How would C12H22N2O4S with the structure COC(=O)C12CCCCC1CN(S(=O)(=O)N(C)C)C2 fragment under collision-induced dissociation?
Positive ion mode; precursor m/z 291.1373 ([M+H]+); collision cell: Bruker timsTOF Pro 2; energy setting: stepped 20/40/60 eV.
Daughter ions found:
m/z (Th) = 79.0548,93.0705,95.0860,107.0856,108.0118,122.0969,124.1125,188.0741,218.0850,231.1166,259.1114,291.1376
RA = 29,23,188,22,180,72,25,57,165,999,55,105
ion = C6H7+,C7H9+,C7H11+,C8H11+,C2H6NO2S+,C8H12N+,C8H14N+,C8H14NO2S+,C9H16NO3S+,C10H19N2O2S+,C11H19N2O3S+,C12H23N2O4S+
Ion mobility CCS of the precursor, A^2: 159.7
